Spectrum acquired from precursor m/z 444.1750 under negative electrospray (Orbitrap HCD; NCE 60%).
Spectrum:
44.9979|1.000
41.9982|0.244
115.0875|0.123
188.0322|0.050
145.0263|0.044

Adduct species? [M+HCOO]-. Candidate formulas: C19H24F3N3O3 (-0.4 ppm), C14H30N3O8P (-0.6 ppm), C12H30ClN9S2 (+3.5 ppm), C17H24ClF2N7 (+4.6 ppm); 48 CHNOPSFCl formulas within 5 ppm. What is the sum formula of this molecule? C19H24F3N3O3. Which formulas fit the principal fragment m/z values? 115.0875 C5H11N2O-, 41.9982 CNO-. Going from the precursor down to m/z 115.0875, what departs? C15H14F3NO4. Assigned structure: CC(C)N(CC(N)=O)C(=O)C1CCN(C(=O)c2ccc(C(F)(F)F)cc2)CC1.
